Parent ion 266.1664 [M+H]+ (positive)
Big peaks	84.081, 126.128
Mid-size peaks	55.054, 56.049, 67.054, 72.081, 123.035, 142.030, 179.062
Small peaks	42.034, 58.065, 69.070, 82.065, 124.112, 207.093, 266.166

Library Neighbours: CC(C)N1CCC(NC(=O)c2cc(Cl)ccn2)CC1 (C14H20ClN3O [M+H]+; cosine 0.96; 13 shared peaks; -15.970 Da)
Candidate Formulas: C14H20FN3O (+0.3 ppm), C16H24ClN (-2.3 ppm), C11H21F2N3O2 (-4.0 ppm), C17H19N3 (+4.6 ppm)
Formula: C14H20FN3O
Smiles: Fc1ccc(C(=O)NC2CCN(C(C)C)CC2)nc1
Instrument: Orbitrap ID-X
Collision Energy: 45% (normalized)
